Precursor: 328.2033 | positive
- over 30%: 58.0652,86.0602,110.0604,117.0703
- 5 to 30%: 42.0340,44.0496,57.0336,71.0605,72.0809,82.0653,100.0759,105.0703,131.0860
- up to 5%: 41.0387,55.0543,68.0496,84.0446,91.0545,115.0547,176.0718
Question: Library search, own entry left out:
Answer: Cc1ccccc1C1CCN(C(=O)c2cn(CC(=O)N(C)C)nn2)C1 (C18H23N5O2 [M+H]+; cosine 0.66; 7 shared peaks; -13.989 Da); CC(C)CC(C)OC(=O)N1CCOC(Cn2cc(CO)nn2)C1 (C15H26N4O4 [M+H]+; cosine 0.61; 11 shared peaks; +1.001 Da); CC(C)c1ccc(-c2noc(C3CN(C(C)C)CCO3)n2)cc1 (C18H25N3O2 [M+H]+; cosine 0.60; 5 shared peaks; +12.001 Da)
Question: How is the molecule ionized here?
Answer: [M+H]+
Question: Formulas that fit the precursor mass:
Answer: C16H26FN3O3 (+0.6 ppm), C11H27ClFN7O (+3.2 ppm), C11H30ClN7S (-3.6 ppm), C19H25N3O2 (+4.1 ppm); 14 CHNOPSFCl formulas within 5 ppm
Question: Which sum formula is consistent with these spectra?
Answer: C19H25N3O2
Question: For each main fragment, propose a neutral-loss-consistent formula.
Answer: 117.0703 C9H9+, 110.0604 C6H8NO+, 100.0759 C5H10NO+, 86.0602 C4H8NO+, 82.0653 C5H8N+, 72.0809 C4H10N+, 58.0652 C3H8N+, 44.0496 C2H6N+
Question: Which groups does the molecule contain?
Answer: urea; benzene ring
Question: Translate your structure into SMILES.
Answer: c12ccccc1CCC(CNC(=O)Nc1c(C)noc1CC)CC2
Question: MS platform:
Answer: Orbitrap ID-X
Question: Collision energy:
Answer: 60% (normalized)
